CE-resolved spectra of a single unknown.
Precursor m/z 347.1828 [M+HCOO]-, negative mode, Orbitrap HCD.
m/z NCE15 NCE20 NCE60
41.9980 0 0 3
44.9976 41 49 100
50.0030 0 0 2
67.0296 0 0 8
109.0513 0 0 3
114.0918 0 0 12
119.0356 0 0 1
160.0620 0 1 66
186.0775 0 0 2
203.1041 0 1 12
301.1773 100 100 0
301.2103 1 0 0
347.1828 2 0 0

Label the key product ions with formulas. 301.1773 C15H21N6O-; 203.1041 C9H11N6-; 114.0918 C6H12NO-. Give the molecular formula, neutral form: C15H22N6O. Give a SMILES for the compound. CCC(CC)C(=O)NCCNc1ccc(-n2cccn2)nn1.
